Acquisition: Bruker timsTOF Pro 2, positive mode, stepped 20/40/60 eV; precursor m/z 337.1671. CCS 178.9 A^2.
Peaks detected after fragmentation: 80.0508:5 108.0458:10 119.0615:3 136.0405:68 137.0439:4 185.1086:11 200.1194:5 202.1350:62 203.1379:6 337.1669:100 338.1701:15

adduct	[M+H]+
formula	C19H20N4O2
groups	amide, benzene ring, pyridine, piperidine, imidazole
smiles	Cc1ccc(C(=O)N2CCC(c3nc4ccccc4[nH]3)CC2)c(=O)[nH]1
